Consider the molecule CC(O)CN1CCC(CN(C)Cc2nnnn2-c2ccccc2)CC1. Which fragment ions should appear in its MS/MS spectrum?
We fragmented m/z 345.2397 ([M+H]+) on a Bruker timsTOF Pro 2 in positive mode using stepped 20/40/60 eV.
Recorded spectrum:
large [> 30 %]: m/z 154.124,156.139,345.240
medium [5–30 %]: m/z 96.082,131.061,199.181
small [≤ 5 %]: m/z 77.040,94.066,98.098,136.113
